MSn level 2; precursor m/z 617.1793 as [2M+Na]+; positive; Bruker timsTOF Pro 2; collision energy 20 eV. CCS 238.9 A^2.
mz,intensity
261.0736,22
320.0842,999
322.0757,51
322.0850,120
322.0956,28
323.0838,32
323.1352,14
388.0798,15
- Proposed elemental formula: C13H16FN3O2S
- From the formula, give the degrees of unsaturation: 7
